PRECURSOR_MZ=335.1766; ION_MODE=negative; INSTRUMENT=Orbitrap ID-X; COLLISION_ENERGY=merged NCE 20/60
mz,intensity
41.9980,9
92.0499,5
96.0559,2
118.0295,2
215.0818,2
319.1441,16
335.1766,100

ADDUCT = [M-H]-
FORMULA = C21H24N2O2
SMILES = c1cc(C(=O)Nc2ccc(C(=O)N3CCCC3)cc2)ccc1C(C)C
NAME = 4-isopropyl-N-[4-(1-pyrrolidinylcarbonyl)phenyl]benzamide
